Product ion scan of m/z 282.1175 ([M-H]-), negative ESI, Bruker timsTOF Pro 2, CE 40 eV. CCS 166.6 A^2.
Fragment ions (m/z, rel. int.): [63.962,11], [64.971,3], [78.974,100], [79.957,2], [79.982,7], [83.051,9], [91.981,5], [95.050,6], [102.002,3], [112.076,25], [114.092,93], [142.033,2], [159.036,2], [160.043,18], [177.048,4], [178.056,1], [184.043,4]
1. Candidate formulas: C14H21NO3S (+2.0 ppm), C9H22ClN5OS (+5.0 ppm), C11H20ClF2N3O (-5.4 ppm), C8H22N5O2PS (+5.6 ppm); 19 CHNOPSFCl formulas within 10 ppm
2. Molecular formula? C14H21NO3S
3. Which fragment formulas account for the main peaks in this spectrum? 160.043 C6H10NO2S-; 114.092 C6H12NO-; 112.076 C6H10NO-; 78.974 HNO2S-; 63.962 O2S-
4. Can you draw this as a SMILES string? Cc1ccccc1CS(=O)(=O)NCC1CCCC1O
